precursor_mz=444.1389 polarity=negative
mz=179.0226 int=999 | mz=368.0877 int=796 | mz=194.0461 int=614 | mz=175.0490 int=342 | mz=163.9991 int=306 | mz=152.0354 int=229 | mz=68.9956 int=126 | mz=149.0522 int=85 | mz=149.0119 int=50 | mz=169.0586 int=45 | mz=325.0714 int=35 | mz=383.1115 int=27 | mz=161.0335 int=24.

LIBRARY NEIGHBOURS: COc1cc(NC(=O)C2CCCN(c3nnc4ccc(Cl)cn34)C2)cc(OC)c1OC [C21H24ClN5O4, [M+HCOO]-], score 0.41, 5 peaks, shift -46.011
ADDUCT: [M+HCOO]-
FORMULA: C18H20F3N3O4
SMILES: COc1cc(NC(=O)Cn2nc(C(F)(F)F)c3c2CCC3)cc(OC)c1OC
INSTRUMENT: Orbitrap ID-X
COLLISION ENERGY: NCE 60
